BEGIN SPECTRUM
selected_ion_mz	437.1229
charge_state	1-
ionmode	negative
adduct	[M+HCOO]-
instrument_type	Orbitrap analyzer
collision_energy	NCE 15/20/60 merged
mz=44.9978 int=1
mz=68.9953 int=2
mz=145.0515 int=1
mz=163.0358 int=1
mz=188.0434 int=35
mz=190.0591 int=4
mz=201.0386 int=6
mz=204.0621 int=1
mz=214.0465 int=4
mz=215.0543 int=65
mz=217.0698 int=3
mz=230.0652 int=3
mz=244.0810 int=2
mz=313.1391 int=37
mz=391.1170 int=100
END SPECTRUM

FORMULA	C14H19F3N6O2S
SMILES	Cc1c(NCC2CCCN2S(C)(=O)=O)nn2c(C(F)(F)F)nnc2c1C
